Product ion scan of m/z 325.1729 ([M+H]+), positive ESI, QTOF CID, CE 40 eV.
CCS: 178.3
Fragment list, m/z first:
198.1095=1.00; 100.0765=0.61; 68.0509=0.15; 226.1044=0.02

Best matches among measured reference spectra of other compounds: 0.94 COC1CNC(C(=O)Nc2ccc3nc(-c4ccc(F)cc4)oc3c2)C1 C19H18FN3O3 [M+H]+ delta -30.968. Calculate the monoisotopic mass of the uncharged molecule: 324.1649. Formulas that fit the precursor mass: C17H22F2N2O2 (+2.1 ppm), C15H27F2O3P (-3.0 ppm), C12H22F6N2O (+6.1 ppm), C14H26F2N2O2S (-8.3 ppm); 31 CHNOPSFCl formulas within 10 ppm. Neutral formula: C17H22F2N2O2. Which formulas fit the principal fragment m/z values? 198.1095 C11H14F2N+; 100.0765 C5H10NO+; 68.0509 C4H6N+. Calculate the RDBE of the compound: 7. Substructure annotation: amide; methoxy; secondary amine; benzene ring; piperidine; pyrrolidine; aryl fluoride. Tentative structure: COC1CNC(C(=O)N2CCC(c3ccc(F)c(F)c3)CC2)C1.
